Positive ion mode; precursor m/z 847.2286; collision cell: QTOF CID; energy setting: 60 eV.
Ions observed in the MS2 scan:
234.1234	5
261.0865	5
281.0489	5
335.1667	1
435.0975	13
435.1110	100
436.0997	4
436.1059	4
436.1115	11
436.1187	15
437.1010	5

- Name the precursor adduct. [2M+Na]+
- Best-fit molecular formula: C20H20N4O4S
- PRECURSOR_FORMULA: C40H40N8NaO8S2+
- Chemical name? 2-(4-oxo-3,4-dihydrophthalazin-1-yl)-N-[4-(pyrrolidine-1-sulfonyl)phenyl]acetamide
- Canonical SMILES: C1CCCN1S(=O)(=O)c1ccc(NC(=O)Cc2n[nH]c(=O)c3ccccc23)cc1
